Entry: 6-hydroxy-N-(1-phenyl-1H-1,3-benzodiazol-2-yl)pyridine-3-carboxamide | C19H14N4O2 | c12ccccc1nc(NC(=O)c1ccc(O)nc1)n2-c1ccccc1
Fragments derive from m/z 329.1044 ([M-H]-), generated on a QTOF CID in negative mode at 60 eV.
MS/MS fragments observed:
94.0306:39;131.0483:44;132.0565:49;142.0407:42;158.0357:23;206.0729:73;208.0886:100;210.0669:23
Collision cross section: 180.3
